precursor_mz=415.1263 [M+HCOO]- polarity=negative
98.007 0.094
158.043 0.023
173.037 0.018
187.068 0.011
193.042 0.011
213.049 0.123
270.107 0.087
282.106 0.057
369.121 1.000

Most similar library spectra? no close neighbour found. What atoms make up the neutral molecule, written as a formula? C16H20F2N4O2S. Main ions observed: 369.121 C16H19F2N4O2S-; 98.007 C4H4NS-. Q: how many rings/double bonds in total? 8. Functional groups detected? urea, pyridine, thiazole. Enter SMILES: CCC(NC(=O)NCc1ccnc(OCC(F)F)c1)c1nc(C)cs1. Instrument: Bruker timsTOF Pro 2. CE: 20/40/60 eV combined. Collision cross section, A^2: 203.2.
